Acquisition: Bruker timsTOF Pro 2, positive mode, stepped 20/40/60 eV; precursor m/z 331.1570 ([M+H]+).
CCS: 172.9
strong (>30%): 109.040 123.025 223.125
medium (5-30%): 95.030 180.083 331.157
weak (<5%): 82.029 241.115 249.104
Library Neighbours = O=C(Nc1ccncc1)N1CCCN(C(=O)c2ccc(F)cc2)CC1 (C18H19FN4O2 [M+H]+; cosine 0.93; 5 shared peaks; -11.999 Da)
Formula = C17H19FN4O2
Precursor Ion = C17H20FN4O2+
Fragments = 223.125 C12H16FN2O+, 180.083 C10H11FNO+, 123.025 C7H4FO+, 109.040 C5H5N2O+, 95.030 C6H4F+
Groups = amide; benzene ring; pyrazole; aryl fluoride
Smiles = Cc1[nH]ncc1C(=O)N1CCCN(C(=O)c2ccc(F)cc2)CC1
